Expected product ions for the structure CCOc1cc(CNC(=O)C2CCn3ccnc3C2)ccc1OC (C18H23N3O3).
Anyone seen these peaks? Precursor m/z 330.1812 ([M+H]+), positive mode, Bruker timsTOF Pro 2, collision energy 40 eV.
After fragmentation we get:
m/z  intensità  assegnazione
121.076  75  C7H9N2+
122.037  52
137.060  504  C8H9O2+
165.092  1000  C10H13O2+
300.135  43  C16H18N3O3+
Collision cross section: 172.8
